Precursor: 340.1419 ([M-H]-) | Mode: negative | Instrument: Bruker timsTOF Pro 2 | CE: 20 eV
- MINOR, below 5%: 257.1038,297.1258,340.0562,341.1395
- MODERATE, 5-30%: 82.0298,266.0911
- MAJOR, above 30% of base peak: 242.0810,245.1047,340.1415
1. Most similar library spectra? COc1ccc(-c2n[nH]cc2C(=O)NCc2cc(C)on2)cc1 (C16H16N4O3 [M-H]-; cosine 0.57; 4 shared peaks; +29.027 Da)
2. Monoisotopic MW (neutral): 341.1488
3. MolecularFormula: C17H19N5O3
4. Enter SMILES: Cc1cc(CN(C)C(=O)c2cc(C3CC3)nc3c2c(=O)[nH]n3C)no1
